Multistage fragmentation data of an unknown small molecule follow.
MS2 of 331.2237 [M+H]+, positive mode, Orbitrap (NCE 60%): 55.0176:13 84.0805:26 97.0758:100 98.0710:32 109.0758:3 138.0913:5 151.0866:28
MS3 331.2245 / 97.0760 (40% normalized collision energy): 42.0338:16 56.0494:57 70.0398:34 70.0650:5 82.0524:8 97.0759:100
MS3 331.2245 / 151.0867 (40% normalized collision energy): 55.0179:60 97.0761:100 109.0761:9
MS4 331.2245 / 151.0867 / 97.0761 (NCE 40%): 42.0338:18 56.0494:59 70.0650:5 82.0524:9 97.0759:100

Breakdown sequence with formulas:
C17H27N6O+, minus C12H18N4O gives C5H9N2+
C17H27N6O+, minus C9H16N4 gives C8H11N2O+, minus C3H2O gives C5H9N2+
Molecular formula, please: C17H26N6O. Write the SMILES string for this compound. CCn1cnnc1C1CCCCN1C(=O)CCn1nc(C)cc1C. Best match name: 3-(3,5-DIMETHYL-1H-PYRAZOL-1-YL)-1-[2-(4-ETHYL-4H-1,2,4-TRIAZOL-3-YL)PIPERIDIN-1-YL]PROPAN-1-ONE.
